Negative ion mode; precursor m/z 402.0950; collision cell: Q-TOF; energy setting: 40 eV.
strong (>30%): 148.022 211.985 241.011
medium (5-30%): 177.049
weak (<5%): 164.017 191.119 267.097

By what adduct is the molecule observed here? [M-H]-. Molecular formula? C19H21N3O3S2. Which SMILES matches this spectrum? CCc1ccccc1NC(=O)CN(C)S(=O)(=O)c1ccc2nc(C)sc2c1. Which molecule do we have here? N-(2-ethylphenyl)-2-(N-methyl-2-methyl-1,3-benzothiazole-6-sulfonamido)acetamide.
